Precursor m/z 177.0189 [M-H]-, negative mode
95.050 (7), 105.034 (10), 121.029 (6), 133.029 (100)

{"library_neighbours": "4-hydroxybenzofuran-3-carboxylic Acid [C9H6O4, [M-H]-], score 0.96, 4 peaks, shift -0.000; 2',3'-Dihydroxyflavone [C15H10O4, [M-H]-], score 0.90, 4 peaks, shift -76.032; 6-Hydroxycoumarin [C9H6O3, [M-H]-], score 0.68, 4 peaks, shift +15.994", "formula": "C9H6O4", "precursor_ion": "C9H5O4-", "smiles": "O=C(O)c1cc(O)c2ccoc2c1", "instrument": "Orbitrap ID-X", "collision_energy": "NCE 30"}
